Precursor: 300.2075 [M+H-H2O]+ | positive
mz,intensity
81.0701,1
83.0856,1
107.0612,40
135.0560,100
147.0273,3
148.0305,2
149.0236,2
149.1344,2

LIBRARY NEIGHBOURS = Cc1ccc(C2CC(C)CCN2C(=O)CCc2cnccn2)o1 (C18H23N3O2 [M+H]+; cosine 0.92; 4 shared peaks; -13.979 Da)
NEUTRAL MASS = 317.2103
FORMULA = C18H27N3O2
FRAGMENTS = 135.0560 C7H7N2O+, 107.0612 C6H7N2+
NAME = 1-[2-(2-hydroxy-2-methylcyclohexyl)pyrrolidin-1-yl]-3-(pyrimidin-4-yl)propan-1-one
SMILES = CC1(O)CCCCC1C1CCCN1C(=O)CCc1ccncn1
INSTRUMENT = Bruker timsTOF Pro 2
COLLISION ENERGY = 40 eV
CCS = 167.7
